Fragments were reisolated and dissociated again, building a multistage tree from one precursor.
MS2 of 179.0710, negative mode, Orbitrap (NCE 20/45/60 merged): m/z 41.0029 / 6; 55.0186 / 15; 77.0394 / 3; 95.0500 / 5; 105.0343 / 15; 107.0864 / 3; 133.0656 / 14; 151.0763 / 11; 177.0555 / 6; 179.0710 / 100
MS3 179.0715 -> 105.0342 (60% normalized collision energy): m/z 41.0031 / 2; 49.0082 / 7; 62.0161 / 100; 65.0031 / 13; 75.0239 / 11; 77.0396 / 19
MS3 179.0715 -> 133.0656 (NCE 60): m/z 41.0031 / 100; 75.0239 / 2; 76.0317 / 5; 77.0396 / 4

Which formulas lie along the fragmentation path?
C10H11O3- -(C3H6O2)-> C7H5O-
C10H11O3- -(CH2O2)-> C9H9O-
What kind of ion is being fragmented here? [M-H]-. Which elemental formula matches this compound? C10H12O3. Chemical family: Organooxygen compounds / Carbonyl compounds. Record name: 6-ethyl-2,4-dihydroxy-3-methylbenzaldehyde. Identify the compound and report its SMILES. O=Cc1c(CC)cc(O)c(C)c1O.
